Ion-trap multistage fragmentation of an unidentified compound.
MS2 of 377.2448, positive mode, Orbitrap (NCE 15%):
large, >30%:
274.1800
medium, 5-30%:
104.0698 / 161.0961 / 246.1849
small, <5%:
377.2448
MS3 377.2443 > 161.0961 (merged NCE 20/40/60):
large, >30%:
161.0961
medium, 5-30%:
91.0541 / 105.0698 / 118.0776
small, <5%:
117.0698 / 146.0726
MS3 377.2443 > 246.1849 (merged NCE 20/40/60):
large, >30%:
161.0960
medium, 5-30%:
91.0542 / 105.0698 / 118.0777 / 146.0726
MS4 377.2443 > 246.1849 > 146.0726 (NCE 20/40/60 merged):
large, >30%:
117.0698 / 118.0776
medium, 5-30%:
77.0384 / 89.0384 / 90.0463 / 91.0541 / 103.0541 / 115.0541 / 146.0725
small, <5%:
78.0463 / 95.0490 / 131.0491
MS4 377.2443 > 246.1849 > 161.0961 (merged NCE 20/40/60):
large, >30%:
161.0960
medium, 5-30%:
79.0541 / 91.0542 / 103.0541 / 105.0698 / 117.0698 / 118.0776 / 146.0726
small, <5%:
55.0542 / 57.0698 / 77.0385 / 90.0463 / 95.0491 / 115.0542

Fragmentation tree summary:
C21H33N2O4+ -(C10H20N2O3)-> C11H13O+
C21H33N2O4+ -(C5H9NO3)-> C16H24NO+ -(C6H14N)-> C10H10O+
C21H33N2O4+ -(C5H9NO3)-> C16H24NO+ -(C5H11N)-> C11H13O+
Which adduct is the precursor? [M+H]+
What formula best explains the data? C21H32N2O4
Proposed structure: COC(=O)CCNC(=O)C(CC(C)C)NC(=O)c1ccc(C(C)(C)C)cc1
